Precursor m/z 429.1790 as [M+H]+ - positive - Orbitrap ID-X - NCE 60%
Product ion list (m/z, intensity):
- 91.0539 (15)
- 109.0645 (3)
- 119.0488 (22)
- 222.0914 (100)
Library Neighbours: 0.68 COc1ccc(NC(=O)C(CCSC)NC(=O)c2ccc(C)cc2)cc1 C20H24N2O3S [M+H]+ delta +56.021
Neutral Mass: 428.1736
Candidate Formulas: C15H30Cl2N6O4 (+2.7 ppm), C26H24N2O4 (-4.4 ppm), C12H26FN8O6P (+4.7 ppm); 82 CHNOPSFCl formulas within 5 ppm
Formula: C26H24N2O4
Diagnostic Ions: 91.0539 = benzyl/tropylium
Class: Carboxylic acids and derivatives
Smiles: COC(=O)C(Cc1ccccc1)NC(=O)C(c1ccccc1)N1Cc2ccccc2C1=O
